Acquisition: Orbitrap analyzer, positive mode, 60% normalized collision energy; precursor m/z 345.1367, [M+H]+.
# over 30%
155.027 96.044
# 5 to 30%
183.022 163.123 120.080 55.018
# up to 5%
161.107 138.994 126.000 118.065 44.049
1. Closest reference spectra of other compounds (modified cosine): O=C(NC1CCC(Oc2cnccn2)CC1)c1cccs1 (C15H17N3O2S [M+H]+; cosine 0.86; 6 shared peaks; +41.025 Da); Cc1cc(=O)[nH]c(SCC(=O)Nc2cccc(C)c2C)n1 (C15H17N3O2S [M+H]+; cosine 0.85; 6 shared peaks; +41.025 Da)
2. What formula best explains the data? C17H20N4O2S
3. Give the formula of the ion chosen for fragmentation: C17H21N4O2S+
4. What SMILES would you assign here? Cc1cc(=O)nc(SCC(=O)N2CCN(c3ccccc3)CC2)[nH]1
